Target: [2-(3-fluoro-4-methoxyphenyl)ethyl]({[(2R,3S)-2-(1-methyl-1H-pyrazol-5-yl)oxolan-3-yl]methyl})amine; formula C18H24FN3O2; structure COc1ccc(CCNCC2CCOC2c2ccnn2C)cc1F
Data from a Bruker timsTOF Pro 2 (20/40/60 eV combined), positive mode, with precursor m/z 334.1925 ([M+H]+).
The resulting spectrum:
m/z, intensidad, asignación
103.0547, 0.078, C8H7+
109.0451, 0.045, C7H6F+
122.0845, 0.067, 
123.0921, 0.084, C7H11N2+
135.0925, 0.045, 
138.0482, 0.163, 
153.0719, 0.626, C9H10FO+
153.1032, 1.000, 
182.0982, 0.340, C10H13FNO+
334.1936, 0.059, C18H25FN3O2+
